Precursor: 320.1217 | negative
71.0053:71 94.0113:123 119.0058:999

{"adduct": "[M-H]-", "candidate_formulas": "C16H17F2N3O2 (+0.3 ppm), C10H19N5O7 (+1.6 ppm), C21H20ClN (+1.7 ppm), C18H21ClFNO (-1.8 ppm), C13H18F3N3O3 (-3.3 ppm); 43 CHNOPSFCl formulas within 10 ppm", "formula": "C16H17F2N3O2", "fragments": "119.0058 C3HF2N2O-, 71.0053 C2FN2-", "name": "N-{1-[5-(difluoromethyl)-1,2,4-oxadiazol-3-yl]cyclobutyl}-3,5-dimethylbenzamide", "smiles": "c1c(C)cc(C)cc1C(=O)NC1(c2noc(C(F)F)n2)CCC1", "instrument": "Bruker timsTOF Pro 2", "collision_energy": "60 eV", "ccs": "179.8"}
